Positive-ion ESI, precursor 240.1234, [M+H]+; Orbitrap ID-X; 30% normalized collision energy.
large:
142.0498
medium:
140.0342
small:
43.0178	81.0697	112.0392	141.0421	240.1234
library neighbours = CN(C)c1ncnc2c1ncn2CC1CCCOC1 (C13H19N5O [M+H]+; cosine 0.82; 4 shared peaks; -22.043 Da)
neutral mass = 239.1158
formula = C12H17NO4
rdbe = 5
class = Organoheterocyclic compounds > Pyridines and derivatives > Hydropyridines
np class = Alkaloids > Nicotinic acid alkaloids
smiles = [nH]1c(C)cc2c(c1=O)OC(C(O)CC(C)C)O2
name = Dihydroisoflavipucine
